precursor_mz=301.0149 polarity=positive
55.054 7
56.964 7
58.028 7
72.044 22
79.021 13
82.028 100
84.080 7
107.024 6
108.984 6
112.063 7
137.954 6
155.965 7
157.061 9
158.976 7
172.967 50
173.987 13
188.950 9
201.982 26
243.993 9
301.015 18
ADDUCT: [M+H]+
FORMULA: C12H10Cl2N2O3
SMILES: Cn1c(Oc2cccc(Cl)c2Cl)cc(=O)n(C)c1=O
INSTRUMENT: Orbitrap ID-X
COLLISION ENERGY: 60% (normalized)
